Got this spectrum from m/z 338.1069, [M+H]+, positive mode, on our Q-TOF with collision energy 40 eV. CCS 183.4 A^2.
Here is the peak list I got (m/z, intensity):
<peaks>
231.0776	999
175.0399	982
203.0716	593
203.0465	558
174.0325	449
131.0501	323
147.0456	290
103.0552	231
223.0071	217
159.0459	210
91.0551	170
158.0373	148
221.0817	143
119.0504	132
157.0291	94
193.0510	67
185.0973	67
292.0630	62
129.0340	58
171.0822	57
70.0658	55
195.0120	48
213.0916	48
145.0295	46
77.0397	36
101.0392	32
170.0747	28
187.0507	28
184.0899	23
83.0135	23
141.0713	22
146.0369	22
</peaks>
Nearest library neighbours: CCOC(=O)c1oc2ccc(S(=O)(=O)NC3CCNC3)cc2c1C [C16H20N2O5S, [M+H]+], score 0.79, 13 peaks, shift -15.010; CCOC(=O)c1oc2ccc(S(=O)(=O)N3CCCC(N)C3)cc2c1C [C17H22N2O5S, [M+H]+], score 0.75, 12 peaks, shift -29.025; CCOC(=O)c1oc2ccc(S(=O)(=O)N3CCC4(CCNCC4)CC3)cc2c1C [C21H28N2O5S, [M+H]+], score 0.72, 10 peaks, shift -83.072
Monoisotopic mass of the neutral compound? 337.0984
Q: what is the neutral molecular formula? C16H19NO5S
Assigned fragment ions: 223.0071 C10H7O4S+; 203.0716 C12H11O3+; 175.0399 C10H7O3+; 158.0373 C10H6O2+; 157.0291 C10H5O2+; 147.0456 C9H7O2+; 131.0501 C9H7O+; 103.0552 C8H7+
Please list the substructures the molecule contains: ester, sulfonamide, benzene ring, furan
Enter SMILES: CCOC(=O)c1oc2ccc(S(=O)(=O)NC3(C)CC3)cc2c1C
